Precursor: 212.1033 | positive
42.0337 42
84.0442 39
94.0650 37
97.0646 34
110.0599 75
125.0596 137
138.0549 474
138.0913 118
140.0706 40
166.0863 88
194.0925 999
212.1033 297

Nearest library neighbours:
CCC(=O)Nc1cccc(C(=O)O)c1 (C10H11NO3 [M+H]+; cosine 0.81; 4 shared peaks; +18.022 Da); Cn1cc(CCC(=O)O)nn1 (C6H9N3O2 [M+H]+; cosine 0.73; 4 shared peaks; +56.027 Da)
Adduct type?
[M+H]+
So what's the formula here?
C9H13N3O3
What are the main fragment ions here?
194.0925 C9H12N3O2+, 97.0646 C6H9O+
Which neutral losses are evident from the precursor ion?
H2O (water) to 194.0925
Structure, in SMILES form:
Cn1cc(C2OCCCC2C(=O)O)nn1
MS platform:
Orbitrap ID-X
Collision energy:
NCE 20
